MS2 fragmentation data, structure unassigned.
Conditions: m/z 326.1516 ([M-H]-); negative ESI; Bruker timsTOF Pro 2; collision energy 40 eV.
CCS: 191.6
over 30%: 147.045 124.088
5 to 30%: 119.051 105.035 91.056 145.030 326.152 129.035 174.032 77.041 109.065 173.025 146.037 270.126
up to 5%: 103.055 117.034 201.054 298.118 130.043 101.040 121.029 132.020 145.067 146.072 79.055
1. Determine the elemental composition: C18H21N3O3
2. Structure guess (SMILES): Cc1nn(C)c(NC(=O)C2CC2c2ccc3c(c2)OCCO3)c1C
3. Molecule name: 2-(2,3-dihydro-1,4-benzodioxin-6-yl)-N-(1,3,4-trimethyl-1H-pyrazol-5-yl)cyclopropane-1-carboxamide
